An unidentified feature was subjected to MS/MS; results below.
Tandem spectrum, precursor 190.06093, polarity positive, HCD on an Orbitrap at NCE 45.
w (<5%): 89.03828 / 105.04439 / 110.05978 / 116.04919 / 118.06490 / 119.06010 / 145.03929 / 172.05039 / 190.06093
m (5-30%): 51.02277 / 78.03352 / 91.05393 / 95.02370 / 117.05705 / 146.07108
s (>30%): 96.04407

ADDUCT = [M+H]+
FRAGMENTS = 172.05039 C9H6N3O+, 146.07108 C8H8N3+, 95.02370 C4H3N2O+, 78.03352 C5H4N+
FORMULA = C9H7N3O2
SMILES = c1c(C(=O)O)cnn1-c1ccccn1
